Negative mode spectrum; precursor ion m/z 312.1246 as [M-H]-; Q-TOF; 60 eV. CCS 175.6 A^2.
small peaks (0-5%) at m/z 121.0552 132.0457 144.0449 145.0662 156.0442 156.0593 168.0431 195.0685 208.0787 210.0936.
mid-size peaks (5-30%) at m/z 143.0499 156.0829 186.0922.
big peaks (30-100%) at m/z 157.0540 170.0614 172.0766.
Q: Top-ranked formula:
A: C18H19NO4
Q: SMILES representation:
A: COc1ccc2c(c1)C1(CC1)CN(Cc1ccc(C(=O)O)o1)C2
